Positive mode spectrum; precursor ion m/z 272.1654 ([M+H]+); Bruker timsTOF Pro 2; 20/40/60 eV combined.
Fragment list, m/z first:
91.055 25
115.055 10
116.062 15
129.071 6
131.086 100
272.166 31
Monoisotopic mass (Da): 271.1572
State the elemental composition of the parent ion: C17H22NO2+
Main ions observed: 131.086 C10H11+, 116.062 C9H8+, 91.055 C7H7+
Fragment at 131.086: C10H11+
Which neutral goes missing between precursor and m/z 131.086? C7H11NO2
List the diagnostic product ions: 91.055 = benzyl/tropylium
State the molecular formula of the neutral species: C17H21NO2
Sum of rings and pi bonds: 8
Substructures: carboxylic acid; tertiary amine; benzene ring; pyrrolidine
Structure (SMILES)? O=C(O)C1CC2CCC1N2Cc1ccc2c(c1)CCC2
